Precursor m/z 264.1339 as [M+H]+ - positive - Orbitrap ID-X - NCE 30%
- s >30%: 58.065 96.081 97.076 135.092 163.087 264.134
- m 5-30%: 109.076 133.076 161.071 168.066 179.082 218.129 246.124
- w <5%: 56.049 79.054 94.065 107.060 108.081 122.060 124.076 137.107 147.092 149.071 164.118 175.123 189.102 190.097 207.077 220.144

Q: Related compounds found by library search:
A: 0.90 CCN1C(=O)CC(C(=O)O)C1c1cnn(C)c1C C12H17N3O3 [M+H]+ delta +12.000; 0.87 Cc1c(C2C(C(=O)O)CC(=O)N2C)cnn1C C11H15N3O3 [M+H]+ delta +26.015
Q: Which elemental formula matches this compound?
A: C13H17N3O3
Q: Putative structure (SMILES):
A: Cc1c(C2C(C(=O)O)CC(=O)N2C2CC2)cnn1C
